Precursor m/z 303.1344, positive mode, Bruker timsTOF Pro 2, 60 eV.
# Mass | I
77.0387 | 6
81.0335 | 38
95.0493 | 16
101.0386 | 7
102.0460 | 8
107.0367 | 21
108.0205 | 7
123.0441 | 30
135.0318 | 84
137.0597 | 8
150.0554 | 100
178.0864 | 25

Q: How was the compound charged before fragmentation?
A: [M+H]+
Q: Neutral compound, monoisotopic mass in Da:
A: 302.1267
Q: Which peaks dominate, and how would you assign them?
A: 178.0864 C10H12NO2+, 150.0554 C8H8NO2+, 137.0597 C8H9O2+, 135.0318 C7H5NO2+, 123.0441 C7H7O2+, 107.0367 C6H5NO+, 95.0493 C6H7O+, 81.0335 C5H5O+
Q: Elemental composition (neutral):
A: C16H18N2O4
Q: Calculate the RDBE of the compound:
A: 9
Q: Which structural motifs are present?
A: amide, methoxy, aniline nitrogen, benzene ring, furan
Q: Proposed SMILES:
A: O1CCN(CC(=O)NCc2ccco2)c2cc(OC)ccc21
